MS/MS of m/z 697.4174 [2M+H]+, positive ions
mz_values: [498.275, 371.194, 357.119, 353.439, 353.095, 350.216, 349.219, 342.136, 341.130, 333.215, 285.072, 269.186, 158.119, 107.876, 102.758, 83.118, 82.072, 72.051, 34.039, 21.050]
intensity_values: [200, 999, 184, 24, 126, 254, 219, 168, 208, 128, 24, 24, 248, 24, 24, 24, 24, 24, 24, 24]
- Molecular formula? C19H28N2O4
- MS2 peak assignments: 333.215 C19H29N2O3+, 158.119 C8H16NO2+
- Deduced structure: CCOc1cccc(CCNC(=O)N2CC(C)OC3(CCOC3)C2)c1
- Instrument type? Bruker timsTOF Pro 2
- Energy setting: 40 eV
- CCS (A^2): 251.1
